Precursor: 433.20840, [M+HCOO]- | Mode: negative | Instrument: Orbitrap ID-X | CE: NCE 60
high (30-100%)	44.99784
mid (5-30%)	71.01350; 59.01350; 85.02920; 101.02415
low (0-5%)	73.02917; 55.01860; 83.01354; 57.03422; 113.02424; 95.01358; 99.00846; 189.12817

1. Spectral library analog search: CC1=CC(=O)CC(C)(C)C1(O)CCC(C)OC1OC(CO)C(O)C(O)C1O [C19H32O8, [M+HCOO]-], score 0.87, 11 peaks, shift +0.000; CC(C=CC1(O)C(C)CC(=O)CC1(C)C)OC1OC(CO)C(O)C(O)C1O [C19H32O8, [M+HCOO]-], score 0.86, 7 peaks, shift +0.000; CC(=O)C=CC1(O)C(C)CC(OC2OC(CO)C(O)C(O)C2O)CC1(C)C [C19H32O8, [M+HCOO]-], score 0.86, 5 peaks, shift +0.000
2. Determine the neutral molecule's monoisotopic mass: 388.2097
3. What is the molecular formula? C19H32O8
4. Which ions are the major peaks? 71.01350 C3H3O2-; 59.01350 C2H3O2-; 44.99784 CHO2-
5. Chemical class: Terpene glycosides
6. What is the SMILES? CC(=O)CCC1=C(C)C(OC2OC(CO)C(O)C(O)C2O)C(O)CC1(C)C
